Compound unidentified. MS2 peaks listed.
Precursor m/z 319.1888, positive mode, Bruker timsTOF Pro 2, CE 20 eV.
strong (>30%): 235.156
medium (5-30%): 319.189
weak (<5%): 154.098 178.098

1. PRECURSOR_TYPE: [M+H]+
2. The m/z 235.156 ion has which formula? C12H19N4O+
3. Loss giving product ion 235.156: C3H4N2O
4. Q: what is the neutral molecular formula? C15H22N6O2
5. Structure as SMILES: COc1nc(C)nc(N2CCN(C)C(c3nc(C)no3)C2)c1C
